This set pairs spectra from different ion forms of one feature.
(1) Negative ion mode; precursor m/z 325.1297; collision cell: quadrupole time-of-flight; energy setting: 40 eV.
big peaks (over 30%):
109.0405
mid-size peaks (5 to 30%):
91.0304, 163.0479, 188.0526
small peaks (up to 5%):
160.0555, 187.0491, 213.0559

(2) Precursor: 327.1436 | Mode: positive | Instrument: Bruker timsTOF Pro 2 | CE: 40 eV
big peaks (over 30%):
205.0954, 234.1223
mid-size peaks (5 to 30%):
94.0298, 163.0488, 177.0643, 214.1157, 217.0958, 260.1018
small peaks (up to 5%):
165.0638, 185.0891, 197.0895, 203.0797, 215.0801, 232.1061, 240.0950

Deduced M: 326.1370 from 325.1297 as [M-H]-; 326.1363 from 327.1436 as [M+H]+.
Formula	C15H17F3N4O
Fragments	from the [M-H]- precursor, 187.0491 C8H6F3N2-, 163.0479 C6H6F3N2-, 109.0405 C5H5N2O-, 91.0304 C5H3N2-
Smiles	Cn1cc(C(F)(F)F)nc1C1CCCN(C(=O)c2ccc[nH]2)C1
Name	3-[1-methyl-4-(trifluoromethyl)-1H-imidazol-2-yl]-1-(1H-pyrrole-2-carbonyl)piperidine
